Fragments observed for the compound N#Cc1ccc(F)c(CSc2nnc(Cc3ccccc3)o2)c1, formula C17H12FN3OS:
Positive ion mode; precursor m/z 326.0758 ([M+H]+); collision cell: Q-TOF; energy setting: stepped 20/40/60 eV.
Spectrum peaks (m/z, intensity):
[91.0554,4];[107.0301,23] <C7H4F+>;[108.0280,4];[134.0406,100] <C8H5FN+>;[224.0877,9];[266.1098,4];[326.0760,36] <C17H13FN3OS+>
